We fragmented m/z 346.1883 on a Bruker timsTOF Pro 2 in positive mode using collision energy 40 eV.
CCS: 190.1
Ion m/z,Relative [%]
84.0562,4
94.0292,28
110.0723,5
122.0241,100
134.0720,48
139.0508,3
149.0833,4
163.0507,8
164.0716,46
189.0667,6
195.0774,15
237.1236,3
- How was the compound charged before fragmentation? [M+H]+
- Predicted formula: C17H23N5O3
- Assign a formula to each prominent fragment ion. 164.0716 C9H10NO2+, 134.0720 C7H8N3+, 122.0241 C6H4NO2+
- Best-matching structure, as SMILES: COC1CC(c2nc(C)n[nH]2)N(C(=O)c2ccnc(OC(C)C)c2)C1
- What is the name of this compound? 4-[(2S,4R)-4-methoxy-2-(3-methyl-1H-1,2,4-triazol-5-yl)pyrrolidine-1-carbonyl]-2-(propan-2-yloxy)pyridine
